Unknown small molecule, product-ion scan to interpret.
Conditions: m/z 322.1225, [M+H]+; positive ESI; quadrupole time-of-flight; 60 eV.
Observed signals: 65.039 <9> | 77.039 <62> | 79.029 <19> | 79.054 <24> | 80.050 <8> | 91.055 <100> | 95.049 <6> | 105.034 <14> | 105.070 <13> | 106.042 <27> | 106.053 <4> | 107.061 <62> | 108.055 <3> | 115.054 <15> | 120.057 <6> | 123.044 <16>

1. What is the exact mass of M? 321.1147
2. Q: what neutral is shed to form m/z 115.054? C6H13N3O3S
3. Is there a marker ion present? 77.039 = phenyl
4. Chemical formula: C15H19N3O3S
5. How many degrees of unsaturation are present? 8
6. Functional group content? sulfonamide, benzene ring
7. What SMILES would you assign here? CCOc1ccc(S(=O)(=O)NC(C)c2cnccn2)cc1C
